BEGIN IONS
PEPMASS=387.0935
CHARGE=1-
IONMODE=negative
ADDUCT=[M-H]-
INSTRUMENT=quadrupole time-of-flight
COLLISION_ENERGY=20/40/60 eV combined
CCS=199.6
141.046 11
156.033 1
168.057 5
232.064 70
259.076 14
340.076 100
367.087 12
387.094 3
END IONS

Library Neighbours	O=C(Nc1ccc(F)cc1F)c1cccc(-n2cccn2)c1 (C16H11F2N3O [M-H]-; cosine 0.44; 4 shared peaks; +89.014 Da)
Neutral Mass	388.1005
Formula	C18H17FN4O3S
Fragments	367.087 C18H15N4O3S-; 340.076 C17H14N3O3S-; 168.057 C10H6N3-; 141.046 C9H5N2-
Smiles	c1c(S(=O)(=O)N(C)C)ccc(F)c1NC(=O)c1cnn(-c2ccccc2)c1
Name	N-[5-(dimethylsulfamoyl)-2-fluorophenyl]-1-phenyl-1H-pyrazole-4-carboxamide
